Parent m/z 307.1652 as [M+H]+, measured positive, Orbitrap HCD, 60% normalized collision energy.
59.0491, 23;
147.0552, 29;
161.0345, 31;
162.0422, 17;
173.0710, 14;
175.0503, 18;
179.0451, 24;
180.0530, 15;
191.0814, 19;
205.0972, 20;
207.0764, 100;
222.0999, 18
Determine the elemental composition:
C16H22N2O4
Which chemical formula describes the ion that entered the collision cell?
C16H23N2O4+
Fragment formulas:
222.0999 C11H14N2O3+, 207.0764 C10H11N2O3+, 205.0972 C11H13N2O2+, 191.0814 C10H11N2O2+, 175.0503 C9H7N2O2+, 162.0422 C8H6N2O2+, 147.0552 C8H7N2O+, 59.0491 C3H7O+
Functional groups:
lactam; carbamate; benzene ring
Connectivity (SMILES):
CCOC(=O)Nc1ccc2c(c1)N(CC)C(=O)C(C)(C)CO2
